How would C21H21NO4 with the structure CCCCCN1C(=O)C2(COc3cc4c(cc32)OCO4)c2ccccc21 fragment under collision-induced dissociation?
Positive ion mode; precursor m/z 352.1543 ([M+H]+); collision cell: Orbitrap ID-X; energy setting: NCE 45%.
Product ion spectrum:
# >30%
137.0234
# 5-30%
282.0767; 252.0660; 224.0711; 215.1310; 196.0759; 159.0681; 158.0602
